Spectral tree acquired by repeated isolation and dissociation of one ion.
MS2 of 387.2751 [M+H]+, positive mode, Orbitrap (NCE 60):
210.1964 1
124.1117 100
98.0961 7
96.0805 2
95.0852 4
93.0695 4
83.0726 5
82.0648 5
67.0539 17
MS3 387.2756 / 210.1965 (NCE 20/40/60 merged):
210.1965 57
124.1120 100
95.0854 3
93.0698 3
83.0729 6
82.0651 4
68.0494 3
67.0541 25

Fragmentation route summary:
C22H35N4O2+, minus C10H11NO2 gives C12H24N3+
formula: C22H34N4O2
smiles: COc1cccc(CCNC(=O)N2CCN(C3CC4CCC(C3)N4C)CC2)c1
name: N-[2-(3-methoxyphenyl)ethyl]-4-{8-methyl-8-azabicyclo[3.2.1]octan-3-yl}piperazine-1-carboxamide
